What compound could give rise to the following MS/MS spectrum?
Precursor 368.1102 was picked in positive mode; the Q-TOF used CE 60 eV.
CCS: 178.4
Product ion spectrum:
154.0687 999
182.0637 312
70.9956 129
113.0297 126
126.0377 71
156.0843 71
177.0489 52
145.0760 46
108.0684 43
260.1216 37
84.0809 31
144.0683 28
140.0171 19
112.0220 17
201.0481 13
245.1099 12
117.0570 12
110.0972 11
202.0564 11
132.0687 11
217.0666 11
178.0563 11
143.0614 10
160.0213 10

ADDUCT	[M+H]+
NEUTRAL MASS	367.1024
FRAGMENTS	182.0637 C9H12NOS+, 154.0687 C8H12NS+, 113.0297 C5H7NS+
FORMULA	C16H21N3O3S2
SMILES	N(C(=O)c1sc(CCCC)nc1C)c1cccc(NS(C)(=O)=O)c1
